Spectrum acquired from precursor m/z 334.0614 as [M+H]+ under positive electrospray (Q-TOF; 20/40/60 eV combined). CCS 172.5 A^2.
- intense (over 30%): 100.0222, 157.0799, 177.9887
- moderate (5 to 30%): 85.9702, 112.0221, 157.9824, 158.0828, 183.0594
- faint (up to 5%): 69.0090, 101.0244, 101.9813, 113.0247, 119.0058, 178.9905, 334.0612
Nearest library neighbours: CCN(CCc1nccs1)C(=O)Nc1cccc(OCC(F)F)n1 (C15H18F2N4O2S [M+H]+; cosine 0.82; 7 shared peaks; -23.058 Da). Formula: C11H13F2N5OS2. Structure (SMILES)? CCN(CCc1nccs1)C(=O)Nc1nnc(C(F)F)s1.
